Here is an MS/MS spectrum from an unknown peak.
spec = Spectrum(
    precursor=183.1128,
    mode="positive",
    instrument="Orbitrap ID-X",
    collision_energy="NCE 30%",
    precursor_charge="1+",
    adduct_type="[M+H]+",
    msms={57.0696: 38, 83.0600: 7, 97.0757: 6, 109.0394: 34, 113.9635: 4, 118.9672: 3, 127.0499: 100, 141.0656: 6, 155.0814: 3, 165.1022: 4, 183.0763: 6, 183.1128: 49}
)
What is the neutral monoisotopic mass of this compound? 182.1055. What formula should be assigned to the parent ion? C9H15N2O2+. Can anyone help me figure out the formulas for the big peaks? 165.1022 C9H13N2O+, 141.0656 C6H9N2O2+, 127.0499 C5H7N2O2+, 109.0394 C5H5N2O+, 97.0757 C5H9N2+, 83.0600 C4H7N2+, 57.0696 C4H9+. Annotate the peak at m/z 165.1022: C9H13N2O+. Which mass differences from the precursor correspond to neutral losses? H2O (water) to 165.1022. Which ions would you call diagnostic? 57.0696 = butyl cation. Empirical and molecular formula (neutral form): C9H14N2O2. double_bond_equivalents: 4. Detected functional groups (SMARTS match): carboxylic acid, pyrazole. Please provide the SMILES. CCC(C)n1nc(C(=O)O)cc1C.
